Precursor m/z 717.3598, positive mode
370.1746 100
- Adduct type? [2M+Na]+
- Give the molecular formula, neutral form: C18H25N3O4
- Instrument: Bruker timsTOF Pro 2
- Which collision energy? 40 eV
- Collision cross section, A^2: 259.8
